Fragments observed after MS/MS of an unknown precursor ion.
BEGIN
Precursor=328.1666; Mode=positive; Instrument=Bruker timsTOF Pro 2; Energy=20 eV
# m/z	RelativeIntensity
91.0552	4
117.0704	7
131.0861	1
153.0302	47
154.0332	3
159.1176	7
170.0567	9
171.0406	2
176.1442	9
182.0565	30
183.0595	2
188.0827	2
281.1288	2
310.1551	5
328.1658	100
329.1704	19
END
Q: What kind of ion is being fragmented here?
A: [M+H]+
Q: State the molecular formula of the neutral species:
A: C18H21N3O3
Q: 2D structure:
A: Cn1cc(C(=O)N2CCCC2CCc2ccccc2)c(=O)[nH]c1=O
